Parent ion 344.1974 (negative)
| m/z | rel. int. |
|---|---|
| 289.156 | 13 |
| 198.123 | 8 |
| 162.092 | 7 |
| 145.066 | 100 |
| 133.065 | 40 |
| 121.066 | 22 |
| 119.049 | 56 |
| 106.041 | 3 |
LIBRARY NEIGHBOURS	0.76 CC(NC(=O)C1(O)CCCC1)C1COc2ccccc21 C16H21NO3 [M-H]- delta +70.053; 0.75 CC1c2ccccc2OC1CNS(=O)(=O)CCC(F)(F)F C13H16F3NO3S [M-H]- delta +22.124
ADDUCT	[M-H]-
CANDIDATE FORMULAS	C19H27N3O3 (-1.6 ppm), C10H29FN7O3P (-2.0 ppm), C11H29ClFN7O2 (-2.5 ppm), C17H26F3N3O (+5.4 ppm); 27 CHNOPSFCl formulas within 10 ppm
FORMULA	C19H27N3O3
FRAGMENTS	145.066 C10H9O-; 133.065 C9H9O-; 119.049 C8H7O-
GROUPS	amide; urea; benzene ring; piperidine
SMILES	CC(NC(=O)C1CCN(C(=O)N(C)C)CC1)C1COc2ccccc21
INSTRUMENT	Bruker timsTOF Pro 2
COLLISION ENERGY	40 eV
CCS	190.1
